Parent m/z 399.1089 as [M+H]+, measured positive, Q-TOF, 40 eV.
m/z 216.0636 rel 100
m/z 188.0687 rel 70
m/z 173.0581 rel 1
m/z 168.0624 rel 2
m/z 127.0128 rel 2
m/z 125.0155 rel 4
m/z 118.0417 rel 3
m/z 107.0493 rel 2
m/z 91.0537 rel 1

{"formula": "C19H18ClF3N2O2", "precursor_ion": "C19H19ClF3N2O2+", "smiles": "CN(Cc1ccc(C(=O)NCC(F)(F)F)cc1)C(=O)Cc1ccc(Cl)cc1", "name": "4-{[2-(4-chlorophenyl)-N-methylacetamido]methyl}-N-(2,2,2-trifluoroethyl)benzamide"}
